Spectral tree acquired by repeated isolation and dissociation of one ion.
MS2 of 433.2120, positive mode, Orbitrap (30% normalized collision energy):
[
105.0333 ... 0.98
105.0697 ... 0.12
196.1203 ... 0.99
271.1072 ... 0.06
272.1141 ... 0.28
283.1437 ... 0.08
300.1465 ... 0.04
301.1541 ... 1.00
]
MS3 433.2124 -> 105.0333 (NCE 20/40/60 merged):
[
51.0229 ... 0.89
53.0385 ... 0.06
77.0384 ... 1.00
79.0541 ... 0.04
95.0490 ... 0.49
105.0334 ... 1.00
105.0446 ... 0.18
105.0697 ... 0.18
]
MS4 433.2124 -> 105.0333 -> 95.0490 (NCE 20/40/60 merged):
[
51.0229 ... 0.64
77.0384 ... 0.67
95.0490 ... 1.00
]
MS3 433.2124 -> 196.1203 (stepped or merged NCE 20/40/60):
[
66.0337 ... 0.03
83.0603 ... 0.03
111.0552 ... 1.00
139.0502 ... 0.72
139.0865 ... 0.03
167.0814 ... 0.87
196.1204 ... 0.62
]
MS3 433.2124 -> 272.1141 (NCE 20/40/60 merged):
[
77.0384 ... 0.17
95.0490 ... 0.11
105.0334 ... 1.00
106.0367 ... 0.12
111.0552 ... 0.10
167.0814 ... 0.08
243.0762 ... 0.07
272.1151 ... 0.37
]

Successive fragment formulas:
C26H29N2O4+ -(C19H24N2O3)-> C7H5O+
C26H29N2O4+ -(C16H13O2)-> C10H16N2O2+
C26H29N2O4+ -(C11H13O)-> C15H16N2O3+
Adduct: [M+H]+
Formula: C26H28N2O4
Smiles: CCOc1cc(NC(=O)c2ccccc2)c(OCC)cc1NC(=O)CCc1ccccc1
